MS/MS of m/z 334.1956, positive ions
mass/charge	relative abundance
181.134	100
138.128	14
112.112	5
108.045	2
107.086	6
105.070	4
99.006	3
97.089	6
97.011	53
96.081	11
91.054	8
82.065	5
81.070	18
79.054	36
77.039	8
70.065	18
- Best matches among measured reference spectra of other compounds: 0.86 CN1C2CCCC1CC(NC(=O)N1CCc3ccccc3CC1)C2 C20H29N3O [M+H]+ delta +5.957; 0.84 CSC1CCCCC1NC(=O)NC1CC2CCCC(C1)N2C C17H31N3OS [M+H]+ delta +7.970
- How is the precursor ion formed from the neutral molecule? [M+H]+
- Formulas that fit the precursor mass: C18H27N3OS (+2.5 ppm), C17H32ClNOS (-3.0 ppm), C13H27F4N3S (+6.4 ppm), C17H26F3NO2 (-9.7 ppm); 27 CHNOPSFCl formulas within 10 ppm
- Deduce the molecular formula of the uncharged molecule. C18H27N3OS
- Peak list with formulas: 181.134 C10H17N2O+, 97.011 C5H5S+, 79.054 C6H7+
- Predicted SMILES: N(C(=O)N(Cc1cccs1)C1CC1)C1CC2CCCC(C1)N2C
- Instrument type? Bruker timsTOF Pro 2
- Energy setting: 60 eV
- CCS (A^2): 186.7
